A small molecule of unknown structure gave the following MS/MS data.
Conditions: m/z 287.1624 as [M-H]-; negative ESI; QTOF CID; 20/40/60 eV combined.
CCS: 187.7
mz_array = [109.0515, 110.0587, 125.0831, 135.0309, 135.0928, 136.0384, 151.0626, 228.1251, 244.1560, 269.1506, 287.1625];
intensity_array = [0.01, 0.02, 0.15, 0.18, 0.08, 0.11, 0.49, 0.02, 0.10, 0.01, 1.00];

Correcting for [M-H]-, the parent compound comes out at 287.1624 + 1.0073 = 288.1697 Da.
Candidate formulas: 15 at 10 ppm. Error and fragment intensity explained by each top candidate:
C14H20N6O -0.6 ppm, 98%
C14H28N2S2 +1.0 ppm, 73%
C13H24N2O5 +4.0 ppm, 29%
C11H21FN6O2 -4.6 ppm, 82%
C12H25N4O2P -6.4 ppm, 71%
C14H20N6O (-0.6 ppm, RDBE 8) gives the best fit to the product ions.
Main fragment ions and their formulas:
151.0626 C6H7N4O-, loss of C8H12N2
136.0384 C5H4N4O-, loss of C9H15N2
135.0928 C8H11N2-, loss of C6H8N4O
135.0309 C5H3N4O-, loss of C9H16N2
125.0831 C5H9N4-, loss of C9H10N2O
Compound: CC(C)c1nnc(NC(=O)c2n[nH]c3c2CCCCC3)[nH]1; Formula: C14H20N6O
